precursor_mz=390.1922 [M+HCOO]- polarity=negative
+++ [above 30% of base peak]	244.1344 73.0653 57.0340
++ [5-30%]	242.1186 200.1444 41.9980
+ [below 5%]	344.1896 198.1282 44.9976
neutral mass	345.1940
candidate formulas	C20H27NO4 (0.0 ppm), C12H29ClFN5O3 (-0.9 ppm), C13H27N7O2S (-2.0 ppm), C15H28ClN5O2 (+2.4 ppm), C13H24FN7O3 (+4.4 ppm); 16 CHNOPSFCl formulas within 5 ppm
formula	C20H27NO4
smiles	C(=O)(O)CC1CC2(CCN(C(=O)OC(C)(C)C)CC2)c2ccccc21
instrument	Orbitrap ID-X
collision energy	NCE 60%
